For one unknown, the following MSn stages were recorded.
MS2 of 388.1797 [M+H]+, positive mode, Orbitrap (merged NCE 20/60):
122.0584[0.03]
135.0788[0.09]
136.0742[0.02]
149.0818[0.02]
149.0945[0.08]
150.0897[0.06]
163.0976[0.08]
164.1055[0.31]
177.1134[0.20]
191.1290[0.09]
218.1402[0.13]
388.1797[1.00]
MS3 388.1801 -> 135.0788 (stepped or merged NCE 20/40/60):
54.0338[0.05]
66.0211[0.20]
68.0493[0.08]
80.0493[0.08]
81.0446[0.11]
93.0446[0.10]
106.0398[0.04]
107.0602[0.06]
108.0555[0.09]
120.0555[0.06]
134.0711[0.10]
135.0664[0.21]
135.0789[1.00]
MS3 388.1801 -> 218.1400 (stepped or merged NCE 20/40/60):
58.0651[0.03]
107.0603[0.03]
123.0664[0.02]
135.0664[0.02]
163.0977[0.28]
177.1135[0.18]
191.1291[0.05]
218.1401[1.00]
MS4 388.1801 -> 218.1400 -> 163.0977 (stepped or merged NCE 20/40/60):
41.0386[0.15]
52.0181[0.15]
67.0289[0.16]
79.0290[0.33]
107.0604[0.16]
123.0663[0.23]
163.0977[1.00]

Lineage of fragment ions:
C19H26N5O2S+ -(C12H17N2O2S)-> C7H9N3+
C19H26N5O2S+ -(C8H10O2S)-> C11H16N5+ -(C3H5N)-> C8H11N4+
Question: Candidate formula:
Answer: C19H25N5O2S
Question: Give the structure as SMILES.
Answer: Cc1ccc(S(=O)(=O)N2CCN(C3=CC4=NC(C)CN4C=N3)CC2)cc1C
Question: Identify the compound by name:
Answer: 1-(3,4-DIMETHYLBENZENESULFONYL)-4-{2-METHYL-2H,3H-IMIDAZO[1,2-C]PYRIMIDIN-7-YL}PIPERAZINE
